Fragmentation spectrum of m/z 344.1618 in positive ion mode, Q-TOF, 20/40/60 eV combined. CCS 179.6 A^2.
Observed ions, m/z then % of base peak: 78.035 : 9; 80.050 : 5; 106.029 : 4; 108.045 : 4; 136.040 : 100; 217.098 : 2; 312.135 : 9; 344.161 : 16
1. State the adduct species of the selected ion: [M+H]+
2. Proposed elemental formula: C18H21N3O4
3. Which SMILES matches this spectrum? COC(=O)c1cccn1C1CCN(C(=O)c2cccnc2OC)CC1
